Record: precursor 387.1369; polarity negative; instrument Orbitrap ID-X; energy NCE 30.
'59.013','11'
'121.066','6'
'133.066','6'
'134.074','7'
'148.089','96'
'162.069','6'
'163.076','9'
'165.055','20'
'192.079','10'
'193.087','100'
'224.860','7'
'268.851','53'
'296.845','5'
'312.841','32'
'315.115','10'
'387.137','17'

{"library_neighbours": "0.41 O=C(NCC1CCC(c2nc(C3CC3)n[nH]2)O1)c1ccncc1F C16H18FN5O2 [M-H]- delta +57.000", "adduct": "[M-H]-", "candidate_formulas": "C22H25ClO4 (+0.1 ppm), C13H18F6N6O (-1.2 ppm), C20H24N2O4S (-3.9 ppm), C14H23F3N2O7 (-4.0 ppm); 60 CHNOPSFCl formulas within 5 ppm", "formula": "C22H25ClO4", "fragments": "315.115 C19H20ClO2-; 193.087 C11H13O3-; 192.079 C11H12O3-; 148.089 C10H12O-; 59.013 C2H3O2-", "diagnostic_ions": "59.013 = acetate or sugar cross-ring ion", "smiles": "Cc1c(CCC(=O)O)ccc(OCc2cc(Cl)cc3c2OC(C)(C)C3)c1C"}
